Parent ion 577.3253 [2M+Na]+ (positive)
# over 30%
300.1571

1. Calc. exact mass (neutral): 277.1678
2. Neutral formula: C16H23NO3
3. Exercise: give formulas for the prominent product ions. 300.1571 C16H23NNaO3+
4. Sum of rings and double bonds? 6
5. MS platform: Bruker timsTOF Pro 2
6. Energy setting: 20/40/60 eV combined
7. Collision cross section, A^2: 246.6
